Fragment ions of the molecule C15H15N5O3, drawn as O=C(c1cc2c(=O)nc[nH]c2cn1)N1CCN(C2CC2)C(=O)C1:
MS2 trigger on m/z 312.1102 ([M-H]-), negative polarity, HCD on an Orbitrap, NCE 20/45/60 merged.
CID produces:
+++ (30-100%): m/z 312.110 [C15H14N5O3-],145.028 [C7H3N3O-]
++ (5-30%): m/z 146.035 [C7H4N3O-],201.041 [C9H5N4O2-]
+ (0-5%): m/z 159.043,200.033 [C9H4N4O2-],199.025 [C9H3N4O2-],171.031 [C8H3N4O-]
